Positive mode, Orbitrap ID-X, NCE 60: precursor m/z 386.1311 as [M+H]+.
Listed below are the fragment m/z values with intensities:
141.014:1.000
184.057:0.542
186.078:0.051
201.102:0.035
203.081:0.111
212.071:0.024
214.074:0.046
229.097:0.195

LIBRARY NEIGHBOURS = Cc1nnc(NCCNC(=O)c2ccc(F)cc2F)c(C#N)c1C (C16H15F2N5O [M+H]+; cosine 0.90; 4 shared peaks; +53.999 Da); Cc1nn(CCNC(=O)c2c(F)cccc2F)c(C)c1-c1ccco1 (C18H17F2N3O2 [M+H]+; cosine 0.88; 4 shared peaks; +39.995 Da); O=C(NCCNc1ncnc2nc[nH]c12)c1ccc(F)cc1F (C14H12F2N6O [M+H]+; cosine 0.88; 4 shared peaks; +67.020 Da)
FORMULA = C20H17F2N3O3
FRAGMENTS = 229.097 C13H13N2O2+; 203.081 C11H11N2O2+; 186.078 C11H10N2O+; 184.057 C9H8F2NO+; 141.014 C7H3F2O+
SMILES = COc1ccc(-c2ccc(=O)n(CCNC(=O)c3c(F)cccc3F)n2)cc1
